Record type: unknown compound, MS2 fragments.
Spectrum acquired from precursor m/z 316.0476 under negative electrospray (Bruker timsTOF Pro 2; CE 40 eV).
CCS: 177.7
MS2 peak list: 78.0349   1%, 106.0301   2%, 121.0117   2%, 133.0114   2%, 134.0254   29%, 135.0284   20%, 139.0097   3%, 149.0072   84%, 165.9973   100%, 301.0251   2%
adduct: [M-H]-
neutral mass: 317.0544
formula: C16H15NO2S2
groups: amide; thioether; benzene ring
smiles: CS(=O)c1ccc(NC(=O)C2CSc3ccccc32)cc1
